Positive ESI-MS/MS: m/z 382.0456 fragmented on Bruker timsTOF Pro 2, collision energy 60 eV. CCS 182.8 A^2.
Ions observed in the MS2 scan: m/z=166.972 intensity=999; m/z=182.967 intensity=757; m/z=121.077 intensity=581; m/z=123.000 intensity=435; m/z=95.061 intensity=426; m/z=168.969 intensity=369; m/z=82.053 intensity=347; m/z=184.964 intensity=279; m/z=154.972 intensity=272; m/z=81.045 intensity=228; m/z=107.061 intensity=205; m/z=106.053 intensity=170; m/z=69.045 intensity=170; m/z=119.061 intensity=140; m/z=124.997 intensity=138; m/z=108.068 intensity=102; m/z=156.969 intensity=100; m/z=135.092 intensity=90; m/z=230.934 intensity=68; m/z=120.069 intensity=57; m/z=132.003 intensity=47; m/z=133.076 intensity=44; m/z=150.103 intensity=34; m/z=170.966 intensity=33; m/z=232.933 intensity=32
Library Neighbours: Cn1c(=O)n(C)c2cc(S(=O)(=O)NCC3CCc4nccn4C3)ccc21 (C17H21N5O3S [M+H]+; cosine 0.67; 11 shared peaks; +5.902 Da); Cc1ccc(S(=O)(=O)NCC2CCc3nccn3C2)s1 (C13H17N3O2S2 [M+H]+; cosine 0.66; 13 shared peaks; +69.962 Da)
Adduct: [M+H]+
Formula: C16H16ClN3O2S2
Precursor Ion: C16H17ClN3O2S2+
Smiles: O=S(=O)(c1csc2ccc(Cl)cc12)N1CCCCC1c1ncc[nH]1
